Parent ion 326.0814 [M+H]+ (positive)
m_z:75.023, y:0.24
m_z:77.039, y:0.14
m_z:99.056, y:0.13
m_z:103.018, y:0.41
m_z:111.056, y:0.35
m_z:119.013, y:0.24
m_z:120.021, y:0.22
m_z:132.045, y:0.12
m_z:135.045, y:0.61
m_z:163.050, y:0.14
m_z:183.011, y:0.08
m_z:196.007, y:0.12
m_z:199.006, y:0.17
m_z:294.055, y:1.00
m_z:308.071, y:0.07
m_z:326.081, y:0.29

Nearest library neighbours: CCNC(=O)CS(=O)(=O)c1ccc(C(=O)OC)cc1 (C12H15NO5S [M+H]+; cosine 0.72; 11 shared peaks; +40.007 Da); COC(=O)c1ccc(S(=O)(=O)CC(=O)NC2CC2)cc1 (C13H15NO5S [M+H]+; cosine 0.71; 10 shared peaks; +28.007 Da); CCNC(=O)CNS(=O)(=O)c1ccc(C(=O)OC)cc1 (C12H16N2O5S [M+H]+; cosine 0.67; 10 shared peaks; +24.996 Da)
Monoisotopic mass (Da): 325.0732
Chemical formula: C13H15N3O5S
Interpreted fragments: 294.055 C12H12N3O4S+, 199.006 C8H7O4S+, 135.045 C8H7O2+, 119.013 C7H3O2+, 111.056 C5H7N2O+, 103.018 C7H3O+, 77.039 C6H5+, 75.023 C6H3+
Assigned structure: COC(=O)c1ccc(S(=O)(=O)NCCc2nc(C)no2)cc1
MS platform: Bruker timsTOF Pro 2
CE: stepped 20/40/60 eV
CCS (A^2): 173.8
